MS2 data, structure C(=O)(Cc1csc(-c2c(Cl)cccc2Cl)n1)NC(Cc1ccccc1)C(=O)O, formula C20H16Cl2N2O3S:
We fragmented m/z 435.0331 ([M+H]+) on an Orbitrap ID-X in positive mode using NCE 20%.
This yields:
[[120.0805,27] = C8H10N+|[166.0861,8] = C9H12NO2+|[241.9593,18] = C10H6Cl2NS+|[259.9696,2]|[269.9539,49] = C11H6Cl2NOS+|[287.9648,26]|[389.0278,100] = C19H15Cl2N2OS+|[435.0334,40] = C20H17Cl2N2O3S+]
